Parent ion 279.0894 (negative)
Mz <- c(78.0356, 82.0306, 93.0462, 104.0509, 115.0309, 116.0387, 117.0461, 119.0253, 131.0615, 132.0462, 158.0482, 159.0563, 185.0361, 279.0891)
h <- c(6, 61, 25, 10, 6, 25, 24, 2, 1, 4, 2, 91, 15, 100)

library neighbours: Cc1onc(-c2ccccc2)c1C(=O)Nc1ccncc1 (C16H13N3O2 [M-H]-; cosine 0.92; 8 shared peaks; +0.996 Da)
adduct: [M-H]-
formula: C15H12N4O2
precursor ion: C15H11N4O2-
fragments: 185.0361 C10H5N2O2-, 159.0563 C9H7N2O-, 117.0461 C7H5N2-, 116.0387 C7H4N2-, 115.0309 C7H3N2-, 93.0462 C5H5N2-, 82.0306 C4H4NO-, 78.0356 C5H4N-
groups: amide; pyridine
name: 5-methyl-N,3-bis(pyridin-4-yl)-1,2-oxazole-4-carboxamide
smiles: Cc1onc(-c2ccncc2)c1C(=O)Nc1ccncc1
instrument: Bruker timsTOF Pro 2
collision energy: 20/40/60 eV combined
ccs: 164.3
